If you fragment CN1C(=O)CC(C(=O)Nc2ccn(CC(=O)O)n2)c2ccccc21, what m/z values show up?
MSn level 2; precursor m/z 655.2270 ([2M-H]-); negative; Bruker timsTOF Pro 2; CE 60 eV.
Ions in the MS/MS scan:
mz: 158.061 160.077 186.056 203.082
height: 0.10 0.13 0.12 1.00
CCS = 245.1
